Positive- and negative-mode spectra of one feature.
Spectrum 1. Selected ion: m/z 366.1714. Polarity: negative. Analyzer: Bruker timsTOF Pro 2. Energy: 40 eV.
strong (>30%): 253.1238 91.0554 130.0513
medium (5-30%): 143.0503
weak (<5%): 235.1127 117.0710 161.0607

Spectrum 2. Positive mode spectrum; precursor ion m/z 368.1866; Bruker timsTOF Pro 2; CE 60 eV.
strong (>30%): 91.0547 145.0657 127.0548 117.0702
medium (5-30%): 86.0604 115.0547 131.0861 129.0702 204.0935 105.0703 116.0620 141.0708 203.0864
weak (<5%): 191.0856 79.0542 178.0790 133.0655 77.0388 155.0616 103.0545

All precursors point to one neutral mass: 367.1787 from 366.1714 as [M-H]-; 367.1793 from 368.1866 as [M+H]+.
formula	C22H25NO4
fragments	from the [M+H]+ precursor, 145.0657 C10H9O+, 127.0548 C10H7+, 117.0702 C9H9+, 91.0547 C7H7+, 86.0604 C4H8NO+
smiles	c1cccc(CC(CC(=O)N2CCOCC2C(=O)O)Cc2ccccc2)c1
